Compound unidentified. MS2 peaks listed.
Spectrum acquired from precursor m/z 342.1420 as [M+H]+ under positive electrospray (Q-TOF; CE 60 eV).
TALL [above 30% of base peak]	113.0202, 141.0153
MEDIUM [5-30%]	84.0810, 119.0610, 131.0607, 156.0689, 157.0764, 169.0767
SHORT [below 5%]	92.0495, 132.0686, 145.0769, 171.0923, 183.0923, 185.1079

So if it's [M+H]+, the molecule itself is 342.1420 - 1.0073 = 341.1347 Da.
Taking C19H17F2N3O from the 55 candidates at 10 ppm (+2.2 ppm error, RDBE 12).
Product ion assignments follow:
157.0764 C10H9N2+, loss of C9H9F2NO
141.0153 C7H3F2O+, loss of C12H15N3
132.0686 C8H8N2+, loss of C11H10F2NO
131.0607 C8H7N2+, loss of C11H11F2NO
113.0202 C6H3F2+, loss of C13H15N3O
84.0810 C5H10N+, loss of C14H8F2N2O; tetrahydropyridinium (piperidine type)
Assign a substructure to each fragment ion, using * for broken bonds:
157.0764 *CCC(*)c1nc2ccccc2[nH]1
141.0153 *C(=O)c1ccc(F)c(F)c1
132.0686 *C(*)c1nc2ccccc2[nH]1
131.0607 *C(*)c1nc2ccccc2[nH]1
The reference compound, O=C(c1ccc(F)c(F)c1)N1CCCCC1c1nc2ccccc2[nH]1, has the formula C19H17F2N3O.
